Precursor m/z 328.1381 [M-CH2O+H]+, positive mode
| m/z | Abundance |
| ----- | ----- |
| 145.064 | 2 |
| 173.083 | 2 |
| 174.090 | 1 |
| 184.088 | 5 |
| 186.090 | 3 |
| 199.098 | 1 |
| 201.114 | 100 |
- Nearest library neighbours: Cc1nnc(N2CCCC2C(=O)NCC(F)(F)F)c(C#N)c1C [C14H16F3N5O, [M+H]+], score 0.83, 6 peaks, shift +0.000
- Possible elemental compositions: C12H25ClFN5O2S (+3.5 ppm), C14H22F3NO6 (+4.1 ppm), C20H23NO3S (+4.3 ppm); 63 CHNOPSFCl formulas within 10 ppm
- Candidate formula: C20H23NO3S
- Candidate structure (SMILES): O=C(c1cc2c(s1)CCOC2)N(Cc1ccccc1)CC1(CO)CC1
- MS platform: Bruker timsTOF Pro 2
- Collision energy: 40 eV
- CCS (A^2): 170.3
